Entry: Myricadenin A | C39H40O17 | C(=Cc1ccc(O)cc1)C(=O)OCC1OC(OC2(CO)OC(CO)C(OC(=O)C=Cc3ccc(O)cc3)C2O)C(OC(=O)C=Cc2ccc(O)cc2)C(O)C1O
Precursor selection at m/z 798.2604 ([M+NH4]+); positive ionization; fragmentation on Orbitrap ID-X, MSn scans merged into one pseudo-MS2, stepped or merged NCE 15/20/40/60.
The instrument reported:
147.044;100 = C9H7O2+
119.049;38 = C8H7O+
455.134;27 = C24H23O9+
309.098;12 = C15H17O7+
91.054;11 = C7H7+
97.028;10 = C5H5O2+
65.039;7 = C5H5+
